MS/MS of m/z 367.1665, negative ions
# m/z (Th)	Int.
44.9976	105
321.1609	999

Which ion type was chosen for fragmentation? [M+HCOO]-. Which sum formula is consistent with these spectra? C20H22N2O2. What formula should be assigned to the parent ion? C21H23N2O4-. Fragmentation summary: 321.1609 C20H21N2O2-. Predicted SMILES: O=C(CCc1ccccc1)Nc1ccc(CC(=O)NC2CC2)cc1. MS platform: Orbitrap ID-X. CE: NCE 15.
